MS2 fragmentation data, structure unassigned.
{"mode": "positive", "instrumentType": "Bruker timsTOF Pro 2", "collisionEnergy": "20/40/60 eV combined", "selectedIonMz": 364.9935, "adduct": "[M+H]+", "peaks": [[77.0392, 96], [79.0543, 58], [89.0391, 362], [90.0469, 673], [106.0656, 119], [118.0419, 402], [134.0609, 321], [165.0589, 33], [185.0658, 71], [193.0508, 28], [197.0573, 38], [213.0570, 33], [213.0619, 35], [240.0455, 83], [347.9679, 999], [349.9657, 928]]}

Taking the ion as [M+H]+, the neutral mass is 364.9935 - 1.0073 = 363.9862 Da.
Elemental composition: C15H10BrFN2O3, +0.9 ppm, RDBE 11.
Annotated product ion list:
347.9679 C15H8BrFNO3+, loss of ammonia (H3N)
106.0656 C7H8N+, loss of C8H3BrFNO3
90.0469 C7H6+, loss of C8H5BrFN2O3
89.0391 C7H5+, loss of C8H6BrFN2O3
79.0543 C6H7+, loss of C9H4BrFN2O3
Fragment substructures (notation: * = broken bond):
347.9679 *C(=O)c1cccc(Cn2c(=O)oc3cc(F)c(Br)cc32)c1
90.0469 *Cc1cccc(*)c1
89.0391 *Cc1cccc(*)c1
79.0543 *c1cccc(*)c1
It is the C15H10BrFN2O3 compound drawn as c1ccc(Cn2c(=O)oc3cc(F)c(Br)cc32)cc1C(N)=O.
